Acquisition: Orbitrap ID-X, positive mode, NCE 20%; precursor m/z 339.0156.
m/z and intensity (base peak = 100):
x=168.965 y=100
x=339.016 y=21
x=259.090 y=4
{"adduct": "[M+H]+", "formula": "C14H15BrN2OS", "smiles": "CCc1c(C)[nH]c(SCc2ccc(Br)cc2)nc1=O"}
